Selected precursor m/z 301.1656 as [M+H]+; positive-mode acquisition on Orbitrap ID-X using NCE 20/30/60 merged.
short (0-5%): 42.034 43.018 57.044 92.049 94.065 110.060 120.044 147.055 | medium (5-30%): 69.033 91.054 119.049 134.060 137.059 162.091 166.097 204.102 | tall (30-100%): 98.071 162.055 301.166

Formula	C16H20N4O2
Smiles	CC(=O)c1cccc(NC(=O)CC(C)n2nc(C)nc2C)c1
Name	N-(3-acetylphenyl)-3-(3,5-dimethyl-1H-1,2,4-triazol-1-yl)butanamide
